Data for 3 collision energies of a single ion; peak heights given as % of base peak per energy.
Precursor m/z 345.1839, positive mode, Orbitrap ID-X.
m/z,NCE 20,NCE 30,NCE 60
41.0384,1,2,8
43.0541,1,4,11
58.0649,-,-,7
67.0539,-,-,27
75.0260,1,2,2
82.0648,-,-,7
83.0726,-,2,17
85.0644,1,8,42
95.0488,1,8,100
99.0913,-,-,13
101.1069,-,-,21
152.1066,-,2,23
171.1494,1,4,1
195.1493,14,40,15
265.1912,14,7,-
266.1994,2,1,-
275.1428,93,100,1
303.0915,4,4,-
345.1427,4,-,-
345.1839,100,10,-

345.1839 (C16H29N2O4S+) rules the low-energy spectrum, and 95.0488 (C6H7O+) rules the high-energy one.
1. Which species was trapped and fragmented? [M+H]+
2. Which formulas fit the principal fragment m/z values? 275.1428 C12H23N2O3S+, 265.1912 C15H25N2O2+, 195.1493 C11H19N2O+, 152.1066 C9H14NO+, 101.1069 C5H13N2+, 99.0913 C5H11N2+, 95.0488 C6H7O+, 85.0644 C5H9O+
3. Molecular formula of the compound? C16H28N2O4S
4. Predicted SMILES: CC(C)C(=O)N1CCCN(C(=O)C2(S(C)(=O)=O)CCCC2)CC1
